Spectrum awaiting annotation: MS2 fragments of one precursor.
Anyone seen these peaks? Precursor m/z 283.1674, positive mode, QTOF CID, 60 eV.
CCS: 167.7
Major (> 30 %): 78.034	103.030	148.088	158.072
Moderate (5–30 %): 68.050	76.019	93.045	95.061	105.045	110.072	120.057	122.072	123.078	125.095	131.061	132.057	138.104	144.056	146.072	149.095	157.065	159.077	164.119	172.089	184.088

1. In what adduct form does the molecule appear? [M+H]+
2. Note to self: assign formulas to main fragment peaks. 158.072 C9H8N3+; 148.088 C8H10N3+; 105.045 C6H5N2+; 103.030 C6H3N2+; 78.034 C5H4N+
3. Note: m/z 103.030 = C6H3N2+
4. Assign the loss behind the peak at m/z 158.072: C6H11N3
5. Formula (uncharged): C15H18N6
6. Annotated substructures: aniline nitrogen, nitrile, pyridine
7. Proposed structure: CC(C)c1nnc2n1CC(Nc1ncccc1C#N)CC2
